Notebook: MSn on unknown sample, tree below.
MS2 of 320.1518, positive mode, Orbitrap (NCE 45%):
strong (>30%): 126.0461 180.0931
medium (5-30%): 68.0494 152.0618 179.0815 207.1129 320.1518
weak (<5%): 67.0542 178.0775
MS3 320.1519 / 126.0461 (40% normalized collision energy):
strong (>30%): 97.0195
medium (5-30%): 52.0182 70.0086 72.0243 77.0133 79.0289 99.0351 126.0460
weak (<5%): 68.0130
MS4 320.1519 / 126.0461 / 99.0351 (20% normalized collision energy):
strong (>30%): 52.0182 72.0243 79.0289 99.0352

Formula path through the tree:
C15H19FN5O2+, minus C10H14N2O2 gives C5H5FN3+, minus CHN gives C4H4FN2+
Ion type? [M+H]+
What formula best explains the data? C15H18FN5O2
SMILES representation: n1cnc(N2CCC(N3CC(=O)N(C4CC4)C3=O)CC2)c(F)c1
